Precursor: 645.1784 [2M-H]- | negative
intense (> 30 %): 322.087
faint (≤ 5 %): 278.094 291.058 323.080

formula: C14H17N3O4S
instrument: Bruker timsTOF Pro 2
collision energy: 20 eV
ccs: 241.0
